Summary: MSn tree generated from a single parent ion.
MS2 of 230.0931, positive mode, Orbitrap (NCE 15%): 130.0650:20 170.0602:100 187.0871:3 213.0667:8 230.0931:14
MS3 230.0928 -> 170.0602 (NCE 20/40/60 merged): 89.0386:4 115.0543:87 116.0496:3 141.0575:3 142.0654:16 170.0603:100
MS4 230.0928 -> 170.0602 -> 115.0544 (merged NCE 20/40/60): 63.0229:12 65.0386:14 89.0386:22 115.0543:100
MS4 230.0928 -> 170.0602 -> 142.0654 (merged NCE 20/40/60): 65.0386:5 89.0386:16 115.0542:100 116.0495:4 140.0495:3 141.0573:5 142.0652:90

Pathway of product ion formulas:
C12H12N3O2+ -(CH4N2O)-> C11H8NO+ -(C2HNO)-> C9H7+
C12H12N3O2+ -(CH4N2O)-> C11H8NO+ -(CO)-> C10H8N+
1. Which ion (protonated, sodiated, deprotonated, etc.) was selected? [M+H]+
2. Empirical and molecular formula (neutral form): C12H11N3O2
3. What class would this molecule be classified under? Indoles
4. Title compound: (5R)-2-imino-5-(1H-indol-3-ylmethyl)-5H-1,3-oxazol-4-ol
5. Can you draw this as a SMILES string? NC1=NC(=O)C(Cc2c[nH]c3ccccc23)O1
